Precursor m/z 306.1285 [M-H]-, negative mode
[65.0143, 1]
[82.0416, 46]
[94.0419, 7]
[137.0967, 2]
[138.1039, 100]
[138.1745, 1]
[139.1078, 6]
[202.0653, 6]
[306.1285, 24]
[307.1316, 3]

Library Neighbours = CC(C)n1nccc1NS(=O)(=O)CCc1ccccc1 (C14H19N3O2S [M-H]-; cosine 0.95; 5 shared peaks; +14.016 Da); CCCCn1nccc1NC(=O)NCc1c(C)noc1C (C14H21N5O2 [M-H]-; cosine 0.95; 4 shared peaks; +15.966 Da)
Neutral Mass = 307.1354
Formula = C15H21N3O2S
Fragments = 202.0653 C7H12N3O2S-; 138.1039 C7H12N3-; 94.0419 C4H4N3-; 82.0416 C3H4N3-
Smiles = CC(C)Cn1nccc1NS(=O)(=O)CCc1ccccc1
Instrument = Bruker timsTOF Pro 2
Collision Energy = 20/40/60 eV combined
Ccs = 175.3
